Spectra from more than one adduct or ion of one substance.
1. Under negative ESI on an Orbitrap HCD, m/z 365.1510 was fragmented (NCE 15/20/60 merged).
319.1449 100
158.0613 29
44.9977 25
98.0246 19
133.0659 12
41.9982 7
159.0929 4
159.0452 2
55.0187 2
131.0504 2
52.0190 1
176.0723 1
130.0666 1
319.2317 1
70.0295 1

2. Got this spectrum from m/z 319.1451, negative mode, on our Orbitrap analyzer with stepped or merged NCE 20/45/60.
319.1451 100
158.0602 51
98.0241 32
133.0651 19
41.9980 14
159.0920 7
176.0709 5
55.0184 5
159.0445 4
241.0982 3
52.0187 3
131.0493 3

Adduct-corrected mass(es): 320.1528 from 365.1510 as [M+HCOO]-, 320.1524 from 319.1451 as [M-H]-.
{"formula": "C20H20N2O2", "fragments": "from the [M+HCOO]- precursor, 319.1449 C20H19N2O2-, 158.0613 C10H8NO-, 133.0659 C9H9O-, 98.0246 C4H4NO2-, 41.9982 CNO-", "smiles": "O=C(CCC(=O)c1ccccc1)NCCc1c[nH]c2ccccc12"}
